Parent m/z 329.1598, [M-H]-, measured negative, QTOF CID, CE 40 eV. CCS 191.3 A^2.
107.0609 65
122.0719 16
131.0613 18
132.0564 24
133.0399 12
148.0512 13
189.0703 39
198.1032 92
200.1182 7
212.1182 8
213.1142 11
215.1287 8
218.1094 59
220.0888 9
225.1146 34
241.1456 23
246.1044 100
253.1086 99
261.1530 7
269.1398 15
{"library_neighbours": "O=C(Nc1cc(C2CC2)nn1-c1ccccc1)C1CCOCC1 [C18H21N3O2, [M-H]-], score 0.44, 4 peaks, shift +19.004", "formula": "C15H21F3N4O", "precursor_ion": "C15H20F3N4O-", "rdbe": "6", "smiles": "FC(F)(F)C1CN(C)CC1C(=O)Nc1cc(C2CC2)n(CC)n1"}
